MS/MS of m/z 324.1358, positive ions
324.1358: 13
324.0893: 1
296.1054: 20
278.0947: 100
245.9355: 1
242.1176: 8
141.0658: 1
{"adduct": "[M+H]+", "neutral_mass": "323.1288", "candidate_formulas": "C16H22NO4P (-0.4 ppm), C17H22ClNO3 (-0.9 ppm), C13H20F3N3OS (+1.9 ppm), C11H23ClN5O2P (+2.3 ppm), C9H22N7O2PS (-2.5 ppm); 22 CHNOPSFCl formulas within 5 ppm", "formula": "C17H22ClNO3", "smiles": "C(CC1CCCC1)C(=O)Nc1cc(C(=O)OCC)ccc1Cl", "name": "ethyl 4-chloro-3-[(3-cyclopentylpropanoyl)amino]benzoate", "instrument": "Orbitrap ID-X", "collision_energy": "NCE 20%"}
